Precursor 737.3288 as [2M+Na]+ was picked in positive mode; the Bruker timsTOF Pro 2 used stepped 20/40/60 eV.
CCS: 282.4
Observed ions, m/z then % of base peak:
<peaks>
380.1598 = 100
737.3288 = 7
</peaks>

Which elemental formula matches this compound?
C19H23N3O4
